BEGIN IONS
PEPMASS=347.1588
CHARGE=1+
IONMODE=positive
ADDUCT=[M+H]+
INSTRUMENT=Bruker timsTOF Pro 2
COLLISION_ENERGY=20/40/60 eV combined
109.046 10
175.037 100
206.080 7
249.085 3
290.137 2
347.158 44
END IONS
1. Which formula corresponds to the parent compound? C16H21F3N2O3
2. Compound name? 1-methyl-3-[1-(oxolan-2-yl)ethyl]-1-{[4-(trifluoromethoxy)phenyl]methyl}urea
3. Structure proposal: C(c1ccc(OC(F)(F)F)cc1)N(C)C(=O)NC(C)C1CCCO1
